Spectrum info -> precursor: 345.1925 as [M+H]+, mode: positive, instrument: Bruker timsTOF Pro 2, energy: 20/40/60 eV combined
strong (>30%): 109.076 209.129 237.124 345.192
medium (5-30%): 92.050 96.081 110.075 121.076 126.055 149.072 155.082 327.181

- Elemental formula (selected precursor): C18H25N4O3+
- Peak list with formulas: 237.124 C12H17N2O3+, 209.129 C11H17N2O2+, 109.076 C6H9N2+
- Empirical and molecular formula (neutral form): C18H24N4O3
- Assigned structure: Cc1ccnc(NC(=O)CN(C)C(=O)C2CC(=O)N(CC3CC3)C2)c1
